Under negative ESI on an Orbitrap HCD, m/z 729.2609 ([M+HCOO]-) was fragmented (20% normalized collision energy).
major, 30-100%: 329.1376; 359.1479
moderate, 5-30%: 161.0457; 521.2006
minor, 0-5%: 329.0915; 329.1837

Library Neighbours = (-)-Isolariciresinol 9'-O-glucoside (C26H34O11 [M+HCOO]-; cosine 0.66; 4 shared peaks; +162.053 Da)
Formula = C32H44O16
Class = Lignan glycosides
Np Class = Shikimates and Phenylpropanoids; Lignans
Smiles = COc1cc(CC2COC(c3ccc(OC4OC(CO)C(O)C(O)C4O)c(OC)c3)C2CO)ccc1OC1OC(CO)C(O)C(O)C1O
Name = Clemastanin B
Reported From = Sedum sarmentosum
